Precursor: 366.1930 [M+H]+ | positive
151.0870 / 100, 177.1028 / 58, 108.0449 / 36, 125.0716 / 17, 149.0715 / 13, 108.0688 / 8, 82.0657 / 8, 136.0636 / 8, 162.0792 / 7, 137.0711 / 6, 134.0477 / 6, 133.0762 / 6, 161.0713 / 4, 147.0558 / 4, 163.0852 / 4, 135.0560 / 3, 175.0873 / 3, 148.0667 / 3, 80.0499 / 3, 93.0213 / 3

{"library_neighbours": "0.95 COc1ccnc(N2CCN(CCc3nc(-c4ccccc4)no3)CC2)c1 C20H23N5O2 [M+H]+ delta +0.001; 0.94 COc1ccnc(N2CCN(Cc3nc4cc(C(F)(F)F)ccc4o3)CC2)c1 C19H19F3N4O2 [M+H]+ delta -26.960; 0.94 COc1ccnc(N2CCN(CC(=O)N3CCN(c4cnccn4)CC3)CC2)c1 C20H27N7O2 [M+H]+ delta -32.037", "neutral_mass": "365.1852", "candidate_formulas": "C20H23N5O2 (+1.5 ppm), C19H28ClN3O2 (-3.5 ppm), C11H26F3N5O5 (-7.9 ppm); 42 CHNOPSFCl formulas within 10 ppm", "formula": "C20H23N5O2", "fragments": "177.1028 C10H13N2O+; 151.0870 C8H11N2O+; 149.0715 C8H9N2O+; 125.0716 C6H9N2O+; 108.0449 C6H6NO+", "name": "2-{[4-(4-methoxypyridin-2-yl)piperazin-1-yl]methyl}-3-methyl-3,4-dihydroquinazolin-4-one", "smiles": "COc1ccnc(N2CCN(Cc3nc4ccccc4c(=O)n3C)CC2)c1", "instrument": "Bruker timsTOF Pro 2", "collision_energy": "60 eV", "ccs": "188.8"}
